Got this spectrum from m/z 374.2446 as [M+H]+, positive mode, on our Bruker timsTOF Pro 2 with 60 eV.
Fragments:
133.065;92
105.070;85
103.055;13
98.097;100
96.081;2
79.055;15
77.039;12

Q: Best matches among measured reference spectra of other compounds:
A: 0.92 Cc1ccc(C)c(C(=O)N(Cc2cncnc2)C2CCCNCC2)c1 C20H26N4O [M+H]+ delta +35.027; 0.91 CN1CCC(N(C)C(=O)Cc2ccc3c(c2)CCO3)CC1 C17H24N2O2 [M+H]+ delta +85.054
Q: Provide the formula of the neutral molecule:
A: C21H31N3O3
Q: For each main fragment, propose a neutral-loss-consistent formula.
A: 133.065 C9H9O+; 105.070 C8H9+; 103.055 C8H7+; 98.097 C6H12N+; 79.055 C6H7+; 77.039 C6H5+
Q: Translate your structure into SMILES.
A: Cc1cc(C)cc(C(=O)NCC(=O)N2CCC(CN3CCOCC3)CC2)c1
